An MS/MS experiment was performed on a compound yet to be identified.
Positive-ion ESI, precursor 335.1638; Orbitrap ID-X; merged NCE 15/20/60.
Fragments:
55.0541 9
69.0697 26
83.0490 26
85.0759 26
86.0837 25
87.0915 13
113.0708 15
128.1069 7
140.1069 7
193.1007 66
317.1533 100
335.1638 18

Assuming [M+H]+, what neutral mass results? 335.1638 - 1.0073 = 334.1565 Da.
5 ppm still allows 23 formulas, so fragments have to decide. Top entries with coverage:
C12H20F2N6O3 +0.1 ppm, 100%
C14H26N2O5S +0.8 ppm, 100%
C16H23N4O2P +2.0 ppm, 100%
C15H22N6OS -3.2 ppm, 100%
C15H19FN6O2 +3.5 ppm, 100%
Tie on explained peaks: C14H26N2O5S vs C12H20F2N6O3. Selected C14H26N2O5S at +0.8 ppm, RDBE 3.
Taking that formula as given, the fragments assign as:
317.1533 C14H25N2O4S+, loss of water (H2O)
193.1007 C7H17N2O2S+, loss of C7H10O3
85.0759 C4H9N2+, loss of C10H18O5S
83.0490 C5H7O+, loss of C9H20N2O4S
69.0697 C5H9+, loss of C9H18N2O5S
The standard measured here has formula C14H26N2O5S and structure CCCS(=O)(=O)N1CCN(C(=O)CC(C)(C)CC(=O)O)CC1.
